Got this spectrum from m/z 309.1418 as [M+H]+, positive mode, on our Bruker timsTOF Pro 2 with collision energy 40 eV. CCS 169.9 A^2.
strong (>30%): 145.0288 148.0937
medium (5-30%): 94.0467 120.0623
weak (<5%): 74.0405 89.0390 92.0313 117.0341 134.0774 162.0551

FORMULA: C16H18F2N2O2
FRAGMENTS: 148.0937 C7H12F2N+; 145.0288 C9H5O2+; 120.0623 C5H8F2N+; 94.0467 C3H6F2N+; 89.0390 C7H5+
SMILES: O=C(NCC1CCCN1CC(F)F)c1coc2ccccc12
NAME: N-{[1-(2,2-difluoroethyl)pyrrolidin-2-yl]methyl}-1-benzofuran-3-carboxamide
